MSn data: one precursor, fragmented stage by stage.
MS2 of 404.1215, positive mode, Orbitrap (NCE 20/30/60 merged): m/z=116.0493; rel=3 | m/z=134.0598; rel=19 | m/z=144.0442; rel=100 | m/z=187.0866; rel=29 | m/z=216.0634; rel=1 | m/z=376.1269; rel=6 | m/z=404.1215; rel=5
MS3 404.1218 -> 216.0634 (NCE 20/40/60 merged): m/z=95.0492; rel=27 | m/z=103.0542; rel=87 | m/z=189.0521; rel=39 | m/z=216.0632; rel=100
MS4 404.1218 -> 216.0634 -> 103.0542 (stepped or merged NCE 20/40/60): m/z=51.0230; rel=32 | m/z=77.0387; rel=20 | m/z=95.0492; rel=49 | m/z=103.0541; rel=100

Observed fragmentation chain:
C20H17F3N3O3+ -(C10H8N2O2)-> C10H9F3NO+
Selected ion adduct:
[M+H]+
Assigned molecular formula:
C20H16F3N3O3
2D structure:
O=C1NCCN(C(=O)c2ccc3cc[nH]c3c2)C1c1ccc(OC(F)(F)F)cc1
